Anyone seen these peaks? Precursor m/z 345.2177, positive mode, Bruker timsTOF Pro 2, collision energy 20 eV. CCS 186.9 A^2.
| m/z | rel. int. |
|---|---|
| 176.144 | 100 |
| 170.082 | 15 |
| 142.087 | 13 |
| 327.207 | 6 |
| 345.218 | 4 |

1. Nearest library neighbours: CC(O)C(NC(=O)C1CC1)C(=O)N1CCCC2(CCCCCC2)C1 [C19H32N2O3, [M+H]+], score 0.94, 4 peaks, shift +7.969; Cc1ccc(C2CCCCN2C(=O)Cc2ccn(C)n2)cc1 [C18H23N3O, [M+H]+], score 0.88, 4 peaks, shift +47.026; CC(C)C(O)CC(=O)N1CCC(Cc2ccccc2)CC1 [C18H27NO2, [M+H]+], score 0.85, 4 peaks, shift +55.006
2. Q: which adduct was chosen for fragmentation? [M+H]+
3. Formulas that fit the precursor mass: C20H28N2O3 (+1.3 ppm), C15H31F3N2OS (-1.4 ppm), C15H28F4N2O2 (+5.0 ppm), C14H30F2N2O5 (-5.4 ppm), C13H25FN8O2 (+5.7 ppm); 27 CHNOPSFCl formulas within 10 ppm
4. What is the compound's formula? C20H28N2O3
5. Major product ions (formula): 176.144 C12H18N+; 170.082 C8H12NO3+; 142.087 C7H12NO2+
6. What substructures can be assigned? amide; alcohol; benzene ring; pyrrolidine
7. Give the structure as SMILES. CC(O)C(NC(=O)C1CC1)C(=O)N1CC(c2ccccc2)C(C)(C)C1
